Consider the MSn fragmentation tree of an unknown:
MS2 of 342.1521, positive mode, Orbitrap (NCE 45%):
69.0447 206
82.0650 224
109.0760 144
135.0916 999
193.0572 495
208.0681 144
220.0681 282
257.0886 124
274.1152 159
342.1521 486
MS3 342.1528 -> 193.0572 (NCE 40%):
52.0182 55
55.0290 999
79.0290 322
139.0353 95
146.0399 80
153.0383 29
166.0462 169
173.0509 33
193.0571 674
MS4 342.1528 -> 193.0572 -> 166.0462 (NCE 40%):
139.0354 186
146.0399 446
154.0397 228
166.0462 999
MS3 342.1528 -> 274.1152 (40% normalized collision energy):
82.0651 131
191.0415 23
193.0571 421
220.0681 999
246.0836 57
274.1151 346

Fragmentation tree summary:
C18H18F2N5+ -(C8H11N3)-> C10H7F2N2+ -(CHN)-> C9H6F2N+
C18H18F2N5+ -(C3H4N2)-> C15H14F2N3+
1. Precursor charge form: [M+H]+
2. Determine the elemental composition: C18H17F2N5
3. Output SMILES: Fc1cccc(F)c1-c1ccc(N2CCC(c3ncc[nH]3)CC2)nn1
